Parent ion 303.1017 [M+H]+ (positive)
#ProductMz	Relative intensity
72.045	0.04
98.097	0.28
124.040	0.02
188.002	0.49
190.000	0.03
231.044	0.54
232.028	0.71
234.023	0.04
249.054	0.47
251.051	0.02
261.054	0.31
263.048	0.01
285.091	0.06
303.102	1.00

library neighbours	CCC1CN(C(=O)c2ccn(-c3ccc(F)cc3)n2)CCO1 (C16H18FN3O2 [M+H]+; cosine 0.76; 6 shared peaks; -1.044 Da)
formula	C12H18N2O5S
fragments	261.054 C9H13N2O5S+, 249.054 C8H13N2O5S+, 232.028 C8H10NO5S+, 231.044 C8H11N2O4S+, 188.002 C6H6NO4S+
groups	amide, sulfonamide, morpholine, furan
smiles	CCC1CN(C(=O)c2ccc(S(=O)(=O)NC)o2)CCO1
instrument	Bruker timsTOF Pro 2
collision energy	20 eV
ccs	170.2
